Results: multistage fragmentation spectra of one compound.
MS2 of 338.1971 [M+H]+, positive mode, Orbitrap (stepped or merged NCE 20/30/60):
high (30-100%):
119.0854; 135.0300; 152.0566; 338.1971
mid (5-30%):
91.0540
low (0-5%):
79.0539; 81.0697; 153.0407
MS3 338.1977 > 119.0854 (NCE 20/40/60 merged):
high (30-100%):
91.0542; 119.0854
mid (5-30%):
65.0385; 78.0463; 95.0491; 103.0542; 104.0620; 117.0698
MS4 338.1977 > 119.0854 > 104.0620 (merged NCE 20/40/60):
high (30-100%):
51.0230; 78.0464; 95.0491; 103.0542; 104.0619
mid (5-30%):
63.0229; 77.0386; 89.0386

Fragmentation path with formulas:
C19H24N5O+ -(C10H13N5O)-> C9H11+ -(CH3)-> C8H8+
Q: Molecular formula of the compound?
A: C19H23N5O
Q: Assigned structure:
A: Cc1ccc(C2(CNc3nc4[nH]ncc4c(=O)[nH]3)CCCC2)c(C)c1
